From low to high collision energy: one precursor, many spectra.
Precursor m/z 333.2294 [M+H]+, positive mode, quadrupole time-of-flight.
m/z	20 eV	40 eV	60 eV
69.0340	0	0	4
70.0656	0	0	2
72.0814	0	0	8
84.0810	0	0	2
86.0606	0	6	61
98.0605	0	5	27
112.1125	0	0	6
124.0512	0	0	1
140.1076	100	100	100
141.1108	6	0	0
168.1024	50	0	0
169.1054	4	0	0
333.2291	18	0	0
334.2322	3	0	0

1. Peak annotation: 168.1024 C9H14NO2+; 140.1076 C8H14NO+; 98.0605 C5H8NO+; 86.0606 C4H8NO+
2. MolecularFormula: C18H28N4O2
3. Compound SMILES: Cc1c(NC(=O)C(C(C)C)N2CCCC2=O)cnn1C1CCCC1
